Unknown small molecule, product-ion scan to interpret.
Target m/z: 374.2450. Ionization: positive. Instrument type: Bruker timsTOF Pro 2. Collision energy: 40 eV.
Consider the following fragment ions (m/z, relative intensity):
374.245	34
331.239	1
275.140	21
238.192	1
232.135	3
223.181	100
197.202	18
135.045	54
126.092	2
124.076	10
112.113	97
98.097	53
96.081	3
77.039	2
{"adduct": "[M+H]+", "formula": "C21H31N3O3", "smiles": "O=C(NCc1cccc2c1OCO2)N1CCCC(CN2CCCCCC2)C1"}
